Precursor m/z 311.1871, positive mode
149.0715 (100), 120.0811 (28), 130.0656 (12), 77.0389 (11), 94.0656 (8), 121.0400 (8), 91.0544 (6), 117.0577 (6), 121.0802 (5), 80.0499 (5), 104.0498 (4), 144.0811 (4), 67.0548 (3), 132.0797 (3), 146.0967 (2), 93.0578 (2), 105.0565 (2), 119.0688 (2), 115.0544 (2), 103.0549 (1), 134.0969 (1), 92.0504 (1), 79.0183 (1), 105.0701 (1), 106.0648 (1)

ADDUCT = [M+H]+
NEUTRAL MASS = 310.1794
CANDIDATE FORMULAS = C15H31FOS2 (-0.7 ppm), C18H22N4O (+1.5 ppm), C18H30S2 (+3.0 ppm); 23 CHNOPSFCl formulas within 10 ppm
FORMULA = C18H22N4O
SMILES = O=C(c1[nH]nc2c1CCCC2)N1CCCC(c2ccncc2)C1
INSTRUMENT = Bruker timsTOF Pro 2
COLLISION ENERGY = 60 eV
CCS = 180.5
